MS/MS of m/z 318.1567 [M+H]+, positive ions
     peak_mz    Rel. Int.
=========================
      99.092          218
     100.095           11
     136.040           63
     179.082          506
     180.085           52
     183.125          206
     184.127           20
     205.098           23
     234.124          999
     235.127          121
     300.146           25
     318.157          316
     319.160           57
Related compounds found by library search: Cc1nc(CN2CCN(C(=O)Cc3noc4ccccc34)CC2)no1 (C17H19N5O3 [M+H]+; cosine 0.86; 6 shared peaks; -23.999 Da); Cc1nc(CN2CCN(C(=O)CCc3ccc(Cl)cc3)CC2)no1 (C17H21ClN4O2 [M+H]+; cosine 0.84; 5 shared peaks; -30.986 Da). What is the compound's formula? C15H19N5O3. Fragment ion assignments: 234.124 C12H16N3O2+, 183.125 C8H15N4O+, 179.082 C9H11N2O2+, 136.040 C7H6NO2+, 99.092 C5H11N2+. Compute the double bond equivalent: 9. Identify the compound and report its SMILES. Cc1nc(CN2CCN(C(=O)c3cncc(C)c3O)CC2)no1. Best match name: 3-methyl-5-{4-[(5-methyl-1,2,4-oxadiazol-3-yl)methyl]piperazine-1-carbonyl}pyridin-4-ol. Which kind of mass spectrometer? Bruker timsTOF Pro 2. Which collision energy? 20 eV. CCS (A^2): 174.5.
